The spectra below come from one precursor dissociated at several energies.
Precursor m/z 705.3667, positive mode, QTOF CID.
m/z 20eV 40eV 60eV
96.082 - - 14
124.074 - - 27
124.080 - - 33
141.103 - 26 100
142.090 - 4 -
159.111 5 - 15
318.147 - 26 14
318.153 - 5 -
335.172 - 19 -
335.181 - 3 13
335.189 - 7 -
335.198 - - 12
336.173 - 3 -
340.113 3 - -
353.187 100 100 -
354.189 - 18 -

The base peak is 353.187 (C21H25N2O3+) when the collision energy is low and 141.103 (C7H13N2O+) when it is high.
Q: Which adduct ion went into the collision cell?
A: [2M+H]+
Q: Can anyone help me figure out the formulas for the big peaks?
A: 353.187 C21H25N2O3+, 159.111 C7H15N2O2+, 141.103 C7H13N2O+, 124.074 C7H10NO+, 96.082 C6H10N+
Q: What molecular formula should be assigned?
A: C21H24N2O3
Q: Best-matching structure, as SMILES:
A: c1cc(CC(=O)N2CCCC(O)(CC(N)=O)C2)ccc1-c1ccccc1
